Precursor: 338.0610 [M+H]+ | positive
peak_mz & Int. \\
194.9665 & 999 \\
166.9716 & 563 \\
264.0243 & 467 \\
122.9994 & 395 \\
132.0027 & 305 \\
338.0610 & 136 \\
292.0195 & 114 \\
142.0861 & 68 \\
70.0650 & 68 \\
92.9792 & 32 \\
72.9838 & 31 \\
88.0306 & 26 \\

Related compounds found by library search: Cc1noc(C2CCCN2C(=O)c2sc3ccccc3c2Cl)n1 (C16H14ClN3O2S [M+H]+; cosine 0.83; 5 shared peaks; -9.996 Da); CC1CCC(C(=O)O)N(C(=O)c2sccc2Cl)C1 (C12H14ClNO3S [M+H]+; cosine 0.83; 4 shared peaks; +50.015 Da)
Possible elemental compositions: C22H8FNO2 (-0.5 ppm), C16H16ClNO3S (-0.6 ppm), C15H8FN7S (-2.6 ppm), C16H14Cl2FN3 (-3.4 ppm), C19H9F2NO3 (-3.9 ppm); 46 CHNOPSFCl formulas within 5 ppm
Formula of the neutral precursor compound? C16H16ClNO3S
Give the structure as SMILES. CCOC(=O)C1CCCN1C(=O)c1sc2ccccc2c1Cl
Compound: ethyl 1-[(3-chloro-1-benzothien-2-yl)carbonyl]-2-pyrrolidinecarboxylate
MS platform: Orbitrap ID-X, MSn scans merged into one pseudo-MS2
CE: merged NCE 15/20/40/60
